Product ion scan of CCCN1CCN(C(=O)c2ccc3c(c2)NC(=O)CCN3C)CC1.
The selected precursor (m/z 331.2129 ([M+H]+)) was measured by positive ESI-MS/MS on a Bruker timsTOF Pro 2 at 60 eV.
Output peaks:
79.0545	59	C6H7+
92.0502	233	C6H6N+
94.0657	95	C6H8N+
106.0656	205	C7H8N+
119.0620	111	C7H7N2+
121.0765	209	C7H9N2+
131.0628	59	C8H7N2+
133.0765	999	C8H9N2+
147.0559	88	C8H7N2O+
147.0925	171	C9H11N2+
175.0875	114	C10H11N2O+
203.0825	434	C11H11N2O2+
